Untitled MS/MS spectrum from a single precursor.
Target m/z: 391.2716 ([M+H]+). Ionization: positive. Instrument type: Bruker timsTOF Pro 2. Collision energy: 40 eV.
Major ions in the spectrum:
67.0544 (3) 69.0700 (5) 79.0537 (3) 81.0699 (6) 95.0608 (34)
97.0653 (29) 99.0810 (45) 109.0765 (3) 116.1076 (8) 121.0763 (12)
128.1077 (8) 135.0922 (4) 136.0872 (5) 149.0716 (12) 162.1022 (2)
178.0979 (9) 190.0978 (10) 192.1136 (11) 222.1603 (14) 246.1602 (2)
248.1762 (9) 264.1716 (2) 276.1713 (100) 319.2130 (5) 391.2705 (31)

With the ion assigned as [M+H]+, the free molecule has mass 391.2716 - 1.0073 = 390.2643.
Neutral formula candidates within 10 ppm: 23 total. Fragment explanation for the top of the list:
C21H34N4O3 +3.2 ppm, 92%
C16H35ClN8O +5.4 ppm, 73%
C14H31FN10O2 +7.1 ppm, 83%
C19H33F3N4O +9.4 ppm, 83%
C21H34N4O3 is favoured by the fragmentation data (+3.2 ppm; RDBE 7).
Which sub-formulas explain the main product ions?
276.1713 C15H22N3O2+, loss of C6H13NO
222.1603 C12H20N3O+, loss of C9H15NO2
192.1136 C10H14N3O+, loss of C11H21NO2
190.0978 C10H12N3O+, loss of C11H23NO2
149.0716 C8H9N2O+, loss of C13H26N2O2
121.0763 C7H9N2+, loss of C14H26N2O3
99.0810 C6H11O+, loss of C15H24N4O2
97.0653 C6H9O+, loss of C15H26N4O2
95.0608 C5H7N2+, loss of C16H28N2O3
Pieces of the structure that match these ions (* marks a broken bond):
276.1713 *C(=O)C1CN(CC2CCOCC2)CC1c1cnn(C)c1
222.1603 *C(CN(*)CC1CCOCC1)c1cnn(C)c1
192.1136 *CN1CC(C(*)=O)C(c2cnn(C)c2)C1
190.0978 *CN1CC(C(*)=O)C(c2cnn(C)c2)C1
Verdict: Cn1cc(C2CN(CC3CCOCC3)CC2C(=O)N2CCOCC2(C)C)cn1 (formula C21H34N4O3).
